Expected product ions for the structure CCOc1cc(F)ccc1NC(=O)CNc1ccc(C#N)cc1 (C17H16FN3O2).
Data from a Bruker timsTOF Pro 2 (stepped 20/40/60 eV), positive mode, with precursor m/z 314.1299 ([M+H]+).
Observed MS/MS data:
77.039:4[C6H5+] 83.029:2[C5H4F+] 102.034:10[C7H4N+] 103.041:5[C7H5N+] 104.050:13[C7H6N+] 110.040:6[C6H5FN+] 111.024:3[C6H4FO+] 127.043:25[C6H6FNO+] 128.051:20[C6H7FNO+] 131.061:100[C8H7N2+] 156.083:61[C8H11FNO+]
